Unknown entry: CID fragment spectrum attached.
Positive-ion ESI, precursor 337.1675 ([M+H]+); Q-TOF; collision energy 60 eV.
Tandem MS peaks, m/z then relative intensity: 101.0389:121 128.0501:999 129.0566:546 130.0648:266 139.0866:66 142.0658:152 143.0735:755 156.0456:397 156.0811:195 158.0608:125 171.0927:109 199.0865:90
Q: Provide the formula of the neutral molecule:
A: C19H20N4O2
Q: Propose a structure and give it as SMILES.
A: Cc1n[nH]c(C)c1C1COCCN1C(=O)c1cccc2cnccc12
